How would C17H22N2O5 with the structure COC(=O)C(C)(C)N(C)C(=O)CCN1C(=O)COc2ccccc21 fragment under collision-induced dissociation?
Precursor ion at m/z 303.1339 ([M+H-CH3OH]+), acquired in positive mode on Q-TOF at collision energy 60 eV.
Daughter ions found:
70.0660 33 C4H8N+
72.0813 999 C4H10N+
77.0390 126 C6H5+
79.0551 71 C6H7+
107.0497 127 C7H7O+
126.0918 34 C7H12NO+
134.0602 313 C8H8NO+
